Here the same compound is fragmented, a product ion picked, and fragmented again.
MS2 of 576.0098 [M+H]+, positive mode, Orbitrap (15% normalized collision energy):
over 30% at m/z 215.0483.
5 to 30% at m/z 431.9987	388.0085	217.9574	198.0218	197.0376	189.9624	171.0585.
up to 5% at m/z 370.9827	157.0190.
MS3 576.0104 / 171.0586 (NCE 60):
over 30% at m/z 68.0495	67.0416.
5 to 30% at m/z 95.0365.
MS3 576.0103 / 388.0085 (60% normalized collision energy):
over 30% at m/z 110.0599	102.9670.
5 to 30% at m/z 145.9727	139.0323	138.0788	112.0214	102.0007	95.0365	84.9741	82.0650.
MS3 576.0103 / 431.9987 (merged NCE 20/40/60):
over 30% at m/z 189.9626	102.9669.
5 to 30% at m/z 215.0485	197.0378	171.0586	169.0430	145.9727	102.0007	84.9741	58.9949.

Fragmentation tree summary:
C17H18N7O8S4+, minus C3H4N4OS gives C14H14N3O7S3+
- Give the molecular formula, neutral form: C17H17N7O8S4
- Chemical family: Organoheterocyclic compounds > Lactams > Beta lactams
- Structure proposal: COC1(NC(=O)C2SC(=C(C(N)=O)C(=O)O)S2)C(=O)N2C(C(=O)O)=C(CSc3nnnn3C)CSC21
- Proposed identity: cefotetan
